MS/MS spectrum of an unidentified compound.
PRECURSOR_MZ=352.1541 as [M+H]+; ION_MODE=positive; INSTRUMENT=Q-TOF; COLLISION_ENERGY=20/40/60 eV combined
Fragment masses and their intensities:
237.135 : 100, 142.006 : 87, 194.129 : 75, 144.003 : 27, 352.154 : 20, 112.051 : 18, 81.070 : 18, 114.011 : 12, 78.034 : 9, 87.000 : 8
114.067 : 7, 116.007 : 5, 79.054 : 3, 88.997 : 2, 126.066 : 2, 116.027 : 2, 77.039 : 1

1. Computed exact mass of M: 351.1462
2. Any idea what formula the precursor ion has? C16H23ClN5O2+
3. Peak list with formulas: 237.135 C11H17N4O2+; 194.129 C10H16N3O+; 142.006 C6H5ClNO+; 114.067 C4H8N3O+; 114.011 C5H5ClN+; 112.051 C4H6N3O+; 81.070 C6H9+; 78.034 C5H4N+
4. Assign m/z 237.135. C11H17N4O2+
5. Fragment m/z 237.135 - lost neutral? C5H6ClN
6. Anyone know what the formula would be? C16H22ClN5O2
7. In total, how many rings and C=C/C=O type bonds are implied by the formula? 8
8. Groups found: amide, aryl chloride
9. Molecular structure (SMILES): Cn1cc(Cl)cc1C(=O)NC1CCCCC1Cc1n[nH]c(=O)n1C
